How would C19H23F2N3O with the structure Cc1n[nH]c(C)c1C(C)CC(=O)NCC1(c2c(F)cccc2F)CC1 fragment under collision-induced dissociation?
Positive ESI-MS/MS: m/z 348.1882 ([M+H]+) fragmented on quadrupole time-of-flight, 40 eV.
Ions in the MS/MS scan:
m/z | relative abundance | annotation
:-: | :-: | :-:
97.0770 | 3 | C5H9N2+
123.0924 | 100 | 
127.0360 | 20 | C7H5F2+
139.0361 | 2 | C8H5F2+
165.1034 | 5 | C9H13N2O+
167.0675 | 10 | C10H9F2+
184.0939 | 3 | C10H12F2N+
